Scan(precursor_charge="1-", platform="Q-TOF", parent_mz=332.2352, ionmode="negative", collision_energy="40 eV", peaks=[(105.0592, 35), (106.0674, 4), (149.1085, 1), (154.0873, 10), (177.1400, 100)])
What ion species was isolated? [M-H]-
Formulas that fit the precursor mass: C16H32FN3O3 (-0.9 ppm), C19H31N3O2 (+2.5 ppm), C24H31N (-9.5 ppm), C17H30F3N3 (+9.9 ppm); 11 CHNOPSFCl formulas within 10 ppm
Determine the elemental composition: C19H31N3O2
Formula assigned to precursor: C19H30N3O2-
Candidate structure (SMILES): CCN(CC)Cc1cccc(NC(=O)C(C)NC(=O)C(C)(C)C)c1
